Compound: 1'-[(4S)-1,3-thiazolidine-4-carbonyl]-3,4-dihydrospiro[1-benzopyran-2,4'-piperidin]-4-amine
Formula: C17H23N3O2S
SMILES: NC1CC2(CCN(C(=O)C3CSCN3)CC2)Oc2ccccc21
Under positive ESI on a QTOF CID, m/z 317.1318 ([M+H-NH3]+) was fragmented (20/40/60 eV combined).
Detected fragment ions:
#mass/charge	norm. int. %
88.022	92
107.049	23
157.065	13
173.096	14
185.097	100
202.123	50
214.123	20
317.133	69
Collision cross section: 178.6
